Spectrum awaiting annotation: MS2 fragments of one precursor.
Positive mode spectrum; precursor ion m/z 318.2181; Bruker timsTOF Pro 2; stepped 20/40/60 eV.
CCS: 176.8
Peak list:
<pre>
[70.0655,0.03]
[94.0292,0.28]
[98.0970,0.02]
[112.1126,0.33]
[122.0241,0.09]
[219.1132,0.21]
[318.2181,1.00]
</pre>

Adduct [M+H]+ -> M = 318.2181 - 1.0073 = 317.2108 Da
Exam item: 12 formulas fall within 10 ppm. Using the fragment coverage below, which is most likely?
C11H27N9S -0.6 ppm, 90%
C18H27N3O2 +1.6 ppm, 100%
C13H28ClN7 +4.3 ppm, 100%
C11H24FN9O +6.4 ppm, 90%
C13H25F2N7 -9.9 ppm, 69%
Fragment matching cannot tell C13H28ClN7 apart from C18H27N3O2; the correct formula is C18H27N3O2 (+1.6 ppm, RDBE 7).
Fragment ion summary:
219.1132 C12H15N2O2+, loss of C6H13N
122.0241 C6H4NO2+, loss of C12H24N2
112.1126 C7H14N+, loss of C11H14N2O2
94.0292 C5H4NO+, loss of C13H24N2O
Give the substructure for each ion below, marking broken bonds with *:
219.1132 *CC1CCCN(C(=O)c2cc(O)ccn2)C1
122.0241 *C(=O)c1cc(O)ccn1
112.1126 *CN1CCC(C)CC1
94.0292 *c1cc(O)ccn1
The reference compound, C1CC(C)CCN1CC1CCCN(C(=O)c2cc(O)ccn2)C1, has the formula C18H27N3O2.
